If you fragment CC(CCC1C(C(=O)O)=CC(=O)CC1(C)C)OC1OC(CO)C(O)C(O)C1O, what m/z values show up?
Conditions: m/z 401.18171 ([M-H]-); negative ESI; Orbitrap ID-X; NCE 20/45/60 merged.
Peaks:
Strong (over 30%): 59.01345 [C2H3O2-], 401.17921 [C19H29O9-]. Medium (5 to 30%): 55.01855 [C3H3O-], 57.03419 [C3H5O-], 71.01346 [C3H3O2-], 73.02913 [C3H5O2-], 83.01349 [C4H3O2-], 83.04986 [C5H7O-], 85.02913 [C4H5O2-], 89.02408 [C3H5O3-], 101.02409 [C4H5O3-], 113.02416 [C5H5O3-], 177.12816 [C12H17O-]. Weak (up to 5%): 123.08124 [C8H11O-], 195.13847 [C12H19O2-], 221.11749 [C13H17O3-].
